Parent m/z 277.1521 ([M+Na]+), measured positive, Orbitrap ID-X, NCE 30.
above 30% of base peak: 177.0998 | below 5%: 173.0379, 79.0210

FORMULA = C13H22N2O3
NEUTRAL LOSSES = C5H8O2 (a Boc group, as isobutene + CO2) to 177.0998
GROUPS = amide; carbamate; piperidine
SMILES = C=CC(=O)N1CCCC(NC(=O)OC(C)(C)C)C1
